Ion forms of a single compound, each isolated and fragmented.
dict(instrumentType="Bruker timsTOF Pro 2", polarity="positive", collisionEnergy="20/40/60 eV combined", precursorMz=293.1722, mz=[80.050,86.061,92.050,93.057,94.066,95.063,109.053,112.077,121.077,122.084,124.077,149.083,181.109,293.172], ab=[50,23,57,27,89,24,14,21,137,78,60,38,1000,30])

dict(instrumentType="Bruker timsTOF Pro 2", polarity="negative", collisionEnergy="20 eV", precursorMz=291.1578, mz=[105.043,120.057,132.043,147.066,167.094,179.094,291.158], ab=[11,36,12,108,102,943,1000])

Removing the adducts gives 292.1649 from 293.1722 as [M+H]+, 292.1651 from 291.1578 as [M-H]-.
Which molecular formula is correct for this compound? C13H20N6O2
Exercise: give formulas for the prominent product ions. from the [M-H]- precursor, 179.094 C8H11N4O-; 167.094 C7H11N4O-; 147.066 C7H7N4-; 120.057 C6H6N3-
Report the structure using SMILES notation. CCCc1noc(CN2CC(OC)C(c3c[nH]nn3)C2)n1
